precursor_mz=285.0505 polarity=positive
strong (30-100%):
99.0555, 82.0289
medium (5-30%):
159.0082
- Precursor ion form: [M+H]+
- what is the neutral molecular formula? C12H10F2N2O2S
- Annotated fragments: 159.0082 C7H5F2S+, 99.0555 C4H7N2O+, 82.0289 C4H4NO+
- Can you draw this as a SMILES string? Cc1cc(NC(=O)CSc2ccc(F)c(F)c2)on1
- Instrument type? Bruker timsTOF Pro 2
- Which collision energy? 40 eV
- Collision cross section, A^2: 161.8
